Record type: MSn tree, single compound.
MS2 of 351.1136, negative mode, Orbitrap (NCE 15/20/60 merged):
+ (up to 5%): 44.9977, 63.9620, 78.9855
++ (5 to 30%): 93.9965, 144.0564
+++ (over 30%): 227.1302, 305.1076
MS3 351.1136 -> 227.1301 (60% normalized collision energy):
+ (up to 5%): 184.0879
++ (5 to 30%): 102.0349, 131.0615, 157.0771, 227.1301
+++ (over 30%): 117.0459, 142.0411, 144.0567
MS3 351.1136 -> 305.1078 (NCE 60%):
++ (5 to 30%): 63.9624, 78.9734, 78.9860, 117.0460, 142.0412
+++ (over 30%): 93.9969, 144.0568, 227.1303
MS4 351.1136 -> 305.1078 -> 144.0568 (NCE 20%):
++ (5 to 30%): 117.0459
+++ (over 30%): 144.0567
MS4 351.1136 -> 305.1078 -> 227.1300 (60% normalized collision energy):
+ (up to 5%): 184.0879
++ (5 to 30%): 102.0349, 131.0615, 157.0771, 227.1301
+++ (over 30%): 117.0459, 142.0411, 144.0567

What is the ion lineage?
C15H19N4O4S- -(C2H4O4S)-> C13H15N4-
C15H19N4O4S- -(CH2O2)-> C14H17N4O2S- -(C6H11NO2S)-> C8H6N3-
C15H19N4O4S- -(CH2O2)-> C14H17N4O2S- -(CH2O2S)-> C13H15N4-
Adduct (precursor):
[M+HCOO]-
Neutral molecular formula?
C14H18N4O2S
Which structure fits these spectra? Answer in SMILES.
CS(=O)(=O)N1CCC(CNc2ncnc3ccccc23)C1
